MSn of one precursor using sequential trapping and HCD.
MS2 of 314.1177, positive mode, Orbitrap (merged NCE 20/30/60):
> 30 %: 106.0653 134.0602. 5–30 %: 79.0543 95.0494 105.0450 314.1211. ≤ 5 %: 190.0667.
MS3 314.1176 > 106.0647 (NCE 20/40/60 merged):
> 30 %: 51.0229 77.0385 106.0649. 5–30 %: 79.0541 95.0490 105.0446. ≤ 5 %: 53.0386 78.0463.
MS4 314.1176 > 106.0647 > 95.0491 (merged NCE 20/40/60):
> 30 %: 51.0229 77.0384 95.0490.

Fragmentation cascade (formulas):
C21H16NO2+ -(C14H8O2)-> C7H8N+
Adduct	[M+H-H2O]+
Formula	C21H17NO3
Smiles	c1ccc(N(C)C(=O)c2ccccc2-c2ccccc2C(=O)O)cc1
